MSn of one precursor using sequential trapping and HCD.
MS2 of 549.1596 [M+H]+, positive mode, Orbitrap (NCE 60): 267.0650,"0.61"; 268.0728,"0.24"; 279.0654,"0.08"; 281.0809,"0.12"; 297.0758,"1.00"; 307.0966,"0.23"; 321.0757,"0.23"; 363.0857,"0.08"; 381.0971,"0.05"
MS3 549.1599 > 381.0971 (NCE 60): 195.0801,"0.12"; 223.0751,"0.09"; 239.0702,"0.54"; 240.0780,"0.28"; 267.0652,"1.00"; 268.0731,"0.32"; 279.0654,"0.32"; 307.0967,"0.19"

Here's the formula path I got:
C26H29O13+ -(C5H12O6)-> C21H17O7+
Question: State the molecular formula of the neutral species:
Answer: C26H28O13
Question: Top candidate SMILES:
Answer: O=c1c(-c2ccc(O)cc2)coc2c(C3OC(COC4OCC(O)C(O)C4O)C(O)C(O)C3O)c(O)ccc12
Question: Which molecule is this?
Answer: Puerarin 6''-O-xyloside
